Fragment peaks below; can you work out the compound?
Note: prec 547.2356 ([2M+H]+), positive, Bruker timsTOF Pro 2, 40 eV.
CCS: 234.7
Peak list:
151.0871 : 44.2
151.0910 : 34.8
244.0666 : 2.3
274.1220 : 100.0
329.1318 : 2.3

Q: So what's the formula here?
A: C11H19N3O3S
Q: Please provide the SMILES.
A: C(=O)(NCCS(C)(=O)=O)c1cc(CC(C)C)n[nH]1
